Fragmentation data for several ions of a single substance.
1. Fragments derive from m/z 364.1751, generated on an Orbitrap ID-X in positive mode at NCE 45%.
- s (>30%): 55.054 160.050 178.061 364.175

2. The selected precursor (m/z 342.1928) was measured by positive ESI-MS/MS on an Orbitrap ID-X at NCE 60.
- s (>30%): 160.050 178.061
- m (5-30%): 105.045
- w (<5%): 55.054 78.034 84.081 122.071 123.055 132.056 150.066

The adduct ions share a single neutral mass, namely 341.1859 from 364.1751 as [M+Na]+, 341.1855 from 342.1928 as [M+H]+.
Top-ranked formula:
C18H23N5O2
For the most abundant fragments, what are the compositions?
from the [M+Na]+ precursor, 160.050 C8H6N3O+; 55.054 C4H7+
Inferred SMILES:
Cc1ccn2ncc(C(=O)N3CCCC(C(=O)NCC4CC4)C3)c2n1
